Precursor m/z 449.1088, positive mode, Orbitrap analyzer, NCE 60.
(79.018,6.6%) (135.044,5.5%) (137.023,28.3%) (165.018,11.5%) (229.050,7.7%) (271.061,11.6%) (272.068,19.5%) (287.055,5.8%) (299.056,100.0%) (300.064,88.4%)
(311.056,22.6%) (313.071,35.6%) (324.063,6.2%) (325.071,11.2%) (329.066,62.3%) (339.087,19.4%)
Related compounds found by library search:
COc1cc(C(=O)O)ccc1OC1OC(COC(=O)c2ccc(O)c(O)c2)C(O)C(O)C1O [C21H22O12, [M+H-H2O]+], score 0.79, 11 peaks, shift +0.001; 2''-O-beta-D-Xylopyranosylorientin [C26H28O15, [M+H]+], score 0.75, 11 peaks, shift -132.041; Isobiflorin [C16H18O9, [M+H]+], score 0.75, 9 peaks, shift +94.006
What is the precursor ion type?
[M+H]+
What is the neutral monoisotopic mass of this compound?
448.1006
So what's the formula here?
C21H20O11
What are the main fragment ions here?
329.066 C17H13O7+, 300.064 C16H12O6+, 299.056 C16H11O6+
Structure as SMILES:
c12c(O)cc(O)c(C3OC(CO)C(O)C(O)C3O)c1oc(-c1ccc(O)c(O)c1)cc2=O
State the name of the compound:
Orientin
